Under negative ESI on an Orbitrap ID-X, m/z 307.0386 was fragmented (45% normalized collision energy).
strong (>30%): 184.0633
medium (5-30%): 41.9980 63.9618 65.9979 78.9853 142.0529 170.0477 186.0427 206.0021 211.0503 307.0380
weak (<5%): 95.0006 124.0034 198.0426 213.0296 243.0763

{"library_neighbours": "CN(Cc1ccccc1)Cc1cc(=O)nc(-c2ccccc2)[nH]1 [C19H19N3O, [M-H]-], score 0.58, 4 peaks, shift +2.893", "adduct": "[M-H]-", "candidate_formulas": "C14H5FN6O2 (+0.2 ppm), C16H9ClN4O (-2.0 ppm), C13H12N2O5S (-2.6 ppm), C7H11F3N2O8 (-2.8 ppm), C21H8O3 (-4.8 ppm); 40 CHNOPSFCl formulas within 5 ppm", "formula": "C13H12N2O5S", "fragments": "170.0477 C10H6N2O-; 142.0529 C9H6N2-; 78.9853 CH3O2S-", "diagnostic_ions": "41.9980 = cyanate", "smiles": "COC(=O)c1c(S(C)(=O)=O)[nH]c(-c2ccccc2)nc1=O"}
